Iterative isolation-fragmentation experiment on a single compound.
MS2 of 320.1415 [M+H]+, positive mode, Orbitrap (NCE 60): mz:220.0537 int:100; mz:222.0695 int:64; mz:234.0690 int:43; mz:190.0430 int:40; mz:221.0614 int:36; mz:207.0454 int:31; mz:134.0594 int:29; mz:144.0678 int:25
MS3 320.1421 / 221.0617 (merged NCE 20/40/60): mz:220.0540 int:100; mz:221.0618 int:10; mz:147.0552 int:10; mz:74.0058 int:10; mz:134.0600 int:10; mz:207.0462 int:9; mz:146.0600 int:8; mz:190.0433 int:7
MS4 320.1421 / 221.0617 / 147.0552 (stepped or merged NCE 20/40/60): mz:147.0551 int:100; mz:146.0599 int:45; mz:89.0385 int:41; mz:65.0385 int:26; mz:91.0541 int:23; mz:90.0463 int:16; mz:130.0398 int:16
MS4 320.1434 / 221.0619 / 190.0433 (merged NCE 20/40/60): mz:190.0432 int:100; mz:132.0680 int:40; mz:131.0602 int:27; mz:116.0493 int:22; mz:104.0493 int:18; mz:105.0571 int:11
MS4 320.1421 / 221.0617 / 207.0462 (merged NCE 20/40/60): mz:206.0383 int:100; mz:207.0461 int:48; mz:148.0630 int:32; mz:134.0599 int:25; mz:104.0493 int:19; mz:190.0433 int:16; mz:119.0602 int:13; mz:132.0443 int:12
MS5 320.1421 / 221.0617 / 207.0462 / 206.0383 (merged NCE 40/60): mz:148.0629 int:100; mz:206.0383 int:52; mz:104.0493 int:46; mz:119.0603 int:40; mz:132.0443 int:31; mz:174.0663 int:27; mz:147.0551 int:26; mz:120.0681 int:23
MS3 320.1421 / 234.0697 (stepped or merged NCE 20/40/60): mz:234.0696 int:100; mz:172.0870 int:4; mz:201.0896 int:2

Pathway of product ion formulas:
C16H22N3O2S+, minus C6H11O gives C10H11N3OS+, minus CH3O gives C9H8N3S+
C16H22N3O2S+, minus C6H11O gives C10H11N3OS+, minus CH2 gives C9H9N3OS+, minus H gives C9H8N3OS+
C16H22N3O2S+, minus C5H10O gives C11H12N3OS+
Suggest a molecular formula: C16H21N3O2S
Proposed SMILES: COc1ccccc1-c1nnc(SCC(=O)C(C)(C)C)n1C
So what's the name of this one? 1-{[5-(2-methoxyphenyl)-4-methyl-4H-1,2,4-triazol-3-yl]sulfanyl}-3,3-dimethylbutan-2-one
